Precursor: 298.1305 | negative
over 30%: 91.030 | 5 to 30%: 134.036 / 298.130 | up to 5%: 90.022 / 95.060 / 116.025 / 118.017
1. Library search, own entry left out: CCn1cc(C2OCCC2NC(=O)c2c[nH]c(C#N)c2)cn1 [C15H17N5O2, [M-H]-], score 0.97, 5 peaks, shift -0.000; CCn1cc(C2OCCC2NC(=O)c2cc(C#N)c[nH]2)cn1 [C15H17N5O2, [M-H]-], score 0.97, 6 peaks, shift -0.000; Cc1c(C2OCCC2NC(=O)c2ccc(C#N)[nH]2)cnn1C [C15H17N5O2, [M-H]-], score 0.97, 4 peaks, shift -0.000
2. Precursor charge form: [M-H]-
3. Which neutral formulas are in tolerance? C12H21ClF3N3 (+0.6 ppm), C15H17N5O2 (-1.5 ppm), C9H23Cl2N7 (-4.8 ppm), C8H22FN7S2 (+5.2 ppm), C8H22N5O5P (+6.4 ppm); 23 CHNOPSFCl formulas within 10 ppm
4. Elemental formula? C15H17N5O2
5. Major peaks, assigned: 134.036 C6H4N3O-; 91.030 C5H3N2-
6. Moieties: amide; nitrile; pyrazole
7. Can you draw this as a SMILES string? Cc1c(C2OCCC2NC(=O)c2cc(C#N)c[nH]2)cnn1C
8. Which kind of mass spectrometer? Bruker timsTOF Pro 2
9. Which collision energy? 40 eV
10. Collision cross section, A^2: 175.1
